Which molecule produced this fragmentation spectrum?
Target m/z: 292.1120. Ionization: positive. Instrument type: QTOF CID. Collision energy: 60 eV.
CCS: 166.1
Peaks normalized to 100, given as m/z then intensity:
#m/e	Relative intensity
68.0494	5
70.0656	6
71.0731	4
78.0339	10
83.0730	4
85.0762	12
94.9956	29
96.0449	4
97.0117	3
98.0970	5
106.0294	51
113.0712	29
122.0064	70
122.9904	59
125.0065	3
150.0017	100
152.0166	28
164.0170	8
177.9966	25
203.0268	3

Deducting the [M+H]+ adduct from the precursor gives 292.1120 - 1.0073 = 291.1047 Da.
Searched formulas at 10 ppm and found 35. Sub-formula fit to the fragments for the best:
C11H18FN3O3S -1.9 ppm, 70%
C14H17N3O2S +2.0 ppm, 99%
C12H22NO3PS -3.7 ppm, 61%
C9H18ClN7S +4.9 ppm, 92%
C14H17N3O2S was retained as the molecular formula: +2.0 ppm, RDBE 8, best fragment agreement.
Can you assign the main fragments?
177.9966 C8H4NO2S+, loss of C6H14N2
152.0166 C7H6NOS+, loss of C7H12N2O
150.0017 C7H4NOS+, loss of C7H14N2O
122.0064 C6H4NS+, loss of C8H14N2O2
113.0712 C5H9N2O+, loss of C9H9NOS
106.0294 C6H4NO+, loss of C8H14N2OS
85.0762 C4H9N2+, loss of C10H9NO2S
Identified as CN(C)C1CCN(C(=O)c2nc3ccc(O)cc3s2)C1 (molecular formula C14H17N3O2S).
Isomers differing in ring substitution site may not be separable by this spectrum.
